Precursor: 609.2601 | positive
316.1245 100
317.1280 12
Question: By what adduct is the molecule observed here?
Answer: [2M+Na]+
Question: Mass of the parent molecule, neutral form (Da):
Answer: 293.1351
Question: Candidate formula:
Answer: C12H18F3N3O2
Question: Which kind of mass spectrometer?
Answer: Bruker timsTOF Pro 2
Question: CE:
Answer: stepped 20/40/60 eV
Question: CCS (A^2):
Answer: 219.8
